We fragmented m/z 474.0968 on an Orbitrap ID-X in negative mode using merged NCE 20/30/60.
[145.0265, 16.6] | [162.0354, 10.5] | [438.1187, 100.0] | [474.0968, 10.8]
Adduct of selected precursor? [M+Cl]-. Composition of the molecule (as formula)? C21H21ClF3N3O2. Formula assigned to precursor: C21H21Cl2F3N3O2-. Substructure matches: amide, tertiary amine, benzene ring, pyrrolidine, trifluoromethyl, aryl chloride. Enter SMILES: O=C(CNC(=O)c1cccc(C(F)(F)F)c1)NC1CCN(Cc2ccc(Cl)cc2)C1. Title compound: CCR2 antagonist 4.
